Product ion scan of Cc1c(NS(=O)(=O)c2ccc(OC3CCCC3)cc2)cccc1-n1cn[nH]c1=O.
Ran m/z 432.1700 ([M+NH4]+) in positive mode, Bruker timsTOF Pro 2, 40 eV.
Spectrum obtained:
strong (>30%): 189.077 [C9H9N4O+] 190.085 191.092 [C9H11N4O+] 347.081 [C15H15N4O4S+]
medium (5-30%): 93.034 [C6H5O+] 106.066 [C7H8N+] 132.068 133.077 146.072 [C8H8N3+] 156.996 [C6H5O3S+] 159.056 [C9H7N2O+] 173.082 [C9H9N4+] 196.076 279.087 283.120 415.145 [C20H23N4O4S+]
